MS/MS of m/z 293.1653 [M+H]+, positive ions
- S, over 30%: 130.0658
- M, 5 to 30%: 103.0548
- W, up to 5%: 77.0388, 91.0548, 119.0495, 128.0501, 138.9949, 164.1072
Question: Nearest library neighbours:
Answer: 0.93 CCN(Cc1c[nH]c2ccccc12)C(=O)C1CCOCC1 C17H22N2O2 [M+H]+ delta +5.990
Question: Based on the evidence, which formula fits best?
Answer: C19H20N2O
Question: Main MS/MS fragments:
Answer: 130.0658 C9H8N+, 119.0495 C8H7O+, 103.0548 C8H7+, 77.0388 C6H5+
Question: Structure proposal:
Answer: CCN(Cc1ccc2[nH]ccc2c1)C(=O)c1ccccc1C
Question: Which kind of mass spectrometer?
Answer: Bruker timsTOF Pro 2
Question: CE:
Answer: stepped 20/40/60 eV
Question: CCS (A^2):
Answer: 169.7
